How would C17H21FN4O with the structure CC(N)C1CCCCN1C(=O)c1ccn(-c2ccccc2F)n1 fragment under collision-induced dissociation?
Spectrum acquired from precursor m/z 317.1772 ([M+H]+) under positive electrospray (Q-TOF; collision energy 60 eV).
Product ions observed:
Strong (above 30% of base peak) at m/z 189.0467,134.0409.
Medium (5-30%) at m/z 160.0439,112.1126,141.0454,107.0296,84.0810,114.0340,95.0860,95.0295.
Weak (below 5%) at m/z 93.0699,122.0408,96.0810.
